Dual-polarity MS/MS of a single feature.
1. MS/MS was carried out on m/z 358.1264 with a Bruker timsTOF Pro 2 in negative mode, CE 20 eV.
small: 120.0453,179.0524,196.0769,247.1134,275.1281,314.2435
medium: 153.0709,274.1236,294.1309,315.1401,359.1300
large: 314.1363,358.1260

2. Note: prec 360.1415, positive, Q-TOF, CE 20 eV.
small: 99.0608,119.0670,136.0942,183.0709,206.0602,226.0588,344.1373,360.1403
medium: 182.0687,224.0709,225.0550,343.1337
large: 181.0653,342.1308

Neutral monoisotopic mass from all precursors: 359.1337 from 358.1264 as [M-H]-, 359.1342 from 360.1415 as [M+H]+.
1. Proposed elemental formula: C20H19F2NO3
2. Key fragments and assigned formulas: from the [M+H]+ precursor, 342.1308 C20H18F2NO2+, 225.0550 C14H9O3+, 224.0709 C14H10NO2+, 181.0653 C13H9O+
3. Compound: 2'-{[(2,2-difluoro-3,3-dimethylcyclopropyl)methyl]carbamoyl}-[1,1'-biphenyl]-2-carboxylic acid
4. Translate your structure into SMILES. CC1(C)C(CNC(=O)c2ccccc2-c2ccccc2C(=O)O)C1(F)F
